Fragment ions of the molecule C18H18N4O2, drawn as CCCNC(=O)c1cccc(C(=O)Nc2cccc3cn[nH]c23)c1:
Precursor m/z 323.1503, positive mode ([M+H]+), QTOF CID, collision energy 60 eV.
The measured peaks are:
65.038, 153 / 75.023, 564 / 76.030, 311 / 77.038, 391 / 92.050, 999 / 103.018, 477 / 104.026, 297 / 105.033, 165 / 120.045, 581 / 133.029, 191 /
139.054, 176 / 152.062, 130 / 154.065, 322 / 155.063, 136 / 164.050, 483 / 166.066, 219 / 181.077, 161 / 190.065, 127 / 191.061, 488
CCS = 193.9
